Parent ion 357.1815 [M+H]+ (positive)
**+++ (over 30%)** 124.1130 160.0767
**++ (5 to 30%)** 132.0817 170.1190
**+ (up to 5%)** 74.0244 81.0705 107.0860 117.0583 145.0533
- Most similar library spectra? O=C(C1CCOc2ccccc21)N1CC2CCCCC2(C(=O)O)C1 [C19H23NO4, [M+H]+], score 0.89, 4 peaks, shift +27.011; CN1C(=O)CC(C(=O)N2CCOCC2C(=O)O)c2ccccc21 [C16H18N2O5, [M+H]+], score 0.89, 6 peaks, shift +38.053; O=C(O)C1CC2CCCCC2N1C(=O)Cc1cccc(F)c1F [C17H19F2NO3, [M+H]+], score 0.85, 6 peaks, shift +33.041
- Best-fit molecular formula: C20H24N2O4
- Formula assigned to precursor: C20H25N2O4+
- What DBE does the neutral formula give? 10
- Connectivity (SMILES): CN1C(=O)CC(C(=O)N2C(C(=O)O)CC3CCCCC32)c2ccccc21
- MS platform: Bruker timsTOF Pro 2
- Energy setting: 40 eV
- Collision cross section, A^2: 179.9
